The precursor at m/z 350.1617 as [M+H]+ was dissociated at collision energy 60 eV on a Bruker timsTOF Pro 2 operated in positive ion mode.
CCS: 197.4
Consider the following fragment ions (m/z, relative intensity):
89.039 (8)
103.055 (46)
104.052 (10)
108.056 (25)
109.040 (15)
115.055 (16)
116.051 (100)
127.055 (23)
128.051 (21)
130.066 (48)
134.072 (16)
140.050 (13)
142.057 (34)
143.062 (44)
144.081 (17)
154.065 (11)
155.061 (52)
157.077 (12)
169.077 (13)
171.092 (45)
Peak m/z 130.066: C9H8N+
To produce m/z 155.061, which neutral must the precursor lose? C9H13N3O2
Q: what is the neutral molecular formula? C19H19N5O2
Number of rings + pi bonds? 13
Identify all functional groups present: tertiary amine; nitrile; benzene ring; morpholine; pyrazole
Any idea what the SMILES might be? Cn1cc(-c2cc(CN3CCOC(c4cccc(C#N)c4)C3)on2)cn1
Compound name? 3-(4-{[3-(1-methyl-1H-pyrazol-4-yl)-1,2-oxazol-5-yl]methyl}morpholin-2-yl)benzonitrile
